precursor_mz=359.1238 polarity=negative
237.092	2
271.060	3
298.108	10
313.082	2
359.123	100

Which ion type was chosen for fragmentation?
[M-H]-
Based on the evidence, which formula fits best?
C18H20N2O6
Assign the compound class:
Organic acids and derivatives > Carboxylic acids and derivatives > Amino acids, peptides, and analogues
Q: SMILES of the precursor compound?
Oc1ccc(CC(N)C(=O)O)cc1-c1cc(CC(N)C(=O)O)ccc1O
Putative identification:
L,L-dityrosine
Instrument:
Orbitrap ID-X
CE:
NCE 20
